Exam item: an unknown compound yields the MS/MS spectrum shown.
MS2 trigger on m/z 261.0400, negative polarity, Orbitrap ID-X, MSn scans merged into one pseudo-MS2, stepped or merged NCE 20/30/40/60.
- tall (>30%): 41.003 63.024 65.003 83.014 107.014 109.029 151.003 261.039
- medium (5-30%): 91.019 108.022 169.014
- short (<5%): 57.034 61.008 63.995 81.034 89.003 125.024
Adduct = [M-H]-
Formula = C13H10O6
Class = Benzenoids > Benzene and substituted derivatives
Np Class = Polyketides > Phloroglucinols > Acyl phloroglucinols
Smiles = O=C(c1ccc(O)c(O)c1)c1c(O)cc(O)cc1O
Name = Maclurin
Main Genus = Garcinia
